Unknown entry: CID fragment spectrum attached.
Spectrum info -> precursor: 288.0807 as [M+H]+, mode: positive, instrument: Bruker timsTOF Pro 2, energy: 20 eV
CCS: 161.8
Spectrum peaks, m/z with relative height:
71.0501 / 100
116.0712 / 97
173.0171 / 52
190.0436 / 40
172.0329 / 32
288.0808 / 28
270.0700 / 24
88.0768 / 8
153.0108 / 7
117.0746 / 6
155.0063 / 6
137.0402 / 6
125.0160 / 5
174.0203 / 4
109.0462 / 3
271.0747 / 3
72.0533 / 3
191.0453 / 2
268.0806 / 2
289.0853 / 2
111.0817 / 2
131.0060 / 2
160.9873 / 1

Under [M+H]+, neutral M equals 288.0807 - 1.0073 = 287.0734 Da.
Mass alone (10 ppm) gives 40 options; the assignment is C13H15ClFNO3, error +3.4 ppm, RDBE 6.
Product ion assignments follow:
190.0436 C8H10ClFNO+, loss of C5H6O2
173.0171 C8H7ClFO+, loss of C5H9NO2
172.0329 C8H8ClFN+, loss of C5H8O3
116.0712 C5H10NO2+, loss of C8H6ClFO
71.0501 C4H7O+, loss of C9H9ClFNO2
Observed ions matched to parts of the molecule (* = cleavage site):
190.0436 *NC(CO)c1cccc(Cl)c1F
173.0171 *C(CO)c1cccc(Cl)c1F
172.0329 *CC(N*)c1cccc(Cl)c1F
116.0712 *NC(=O)C1CCCO1
The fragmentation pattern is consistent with O=C(NC(CO)c1cccc(Cl)c1F)C1CCCO1, formula C13H15ClFNO3.
